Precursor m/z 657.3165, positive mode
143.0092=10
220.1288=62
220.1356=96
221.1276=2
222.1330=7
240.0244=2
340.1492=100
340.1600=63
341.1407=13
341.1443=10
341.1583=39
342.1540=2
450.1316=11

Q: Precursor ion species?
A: [2M+Na]+
Q: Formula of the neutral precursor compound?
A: C18H23NO4
Q: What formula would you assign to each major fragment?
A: 340.1492 C18H23NNaO4+; 220.1288 C11H19NNaO2+
Q: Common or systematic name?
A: [(1-{bicyclo[2.2.1]heptan-2-yl}ethyl)carbamoyl]methyl 2-hydroxybenzoate
Q: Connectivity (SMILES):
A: CC(NC(=O)COC(=O)c1ccccc1O)C1CC2CCC1C2
Q: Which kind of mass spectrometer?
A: Bruker timsTOF Pro 2
Q: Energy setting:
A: 40 eV
Q: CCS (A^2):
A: 251.6
